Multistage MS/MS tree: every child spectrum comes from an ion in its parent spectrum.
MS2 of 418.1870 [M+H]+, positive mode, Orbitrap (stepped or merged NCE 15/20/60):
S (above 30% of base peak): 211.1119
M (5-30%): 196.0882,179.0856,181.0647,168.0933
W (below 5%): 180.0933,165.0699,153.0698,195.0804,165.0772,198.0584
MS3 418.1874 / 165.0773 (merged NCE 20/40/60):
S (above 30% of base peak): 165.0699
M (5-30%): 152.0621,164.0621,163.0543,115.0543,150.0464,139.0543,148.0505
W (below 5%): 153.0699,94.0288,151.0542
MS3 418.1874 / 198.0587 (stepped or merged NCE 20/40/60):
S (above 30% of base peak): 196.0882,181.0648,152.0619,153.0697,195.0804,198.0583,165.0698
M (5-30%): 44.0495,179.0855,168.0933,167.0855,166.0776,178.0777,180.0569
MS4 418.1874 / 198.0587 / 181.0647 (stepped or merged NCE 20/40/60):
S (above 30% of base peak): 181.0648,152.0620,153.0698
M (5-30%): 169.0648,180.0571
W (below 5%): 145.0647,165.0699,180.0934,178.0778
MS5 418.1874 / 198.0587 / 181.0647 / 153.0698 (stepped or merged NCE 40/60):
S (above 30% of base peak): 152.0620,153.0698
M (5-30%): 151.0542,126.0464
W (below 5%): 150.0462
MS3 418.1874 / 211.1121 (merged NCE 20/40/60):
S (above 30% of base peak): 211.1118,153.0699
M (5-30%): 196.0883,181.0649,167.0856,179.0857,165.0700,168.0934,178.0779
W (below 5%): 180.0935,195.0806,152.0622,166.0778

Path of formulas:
C23H24N5O3+, minus C16H15NO2 gives C7H9N4O+
C23H24N5O3+, minus C8H9N5O2 gives C15H15O+
Chemical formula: C23H23N5O3. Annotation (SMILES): N(C(=O)NCc1nc(-c2ccco2)n[nH]1)C(c1ccc(C)cc1)c1ccc(OC)cc1.
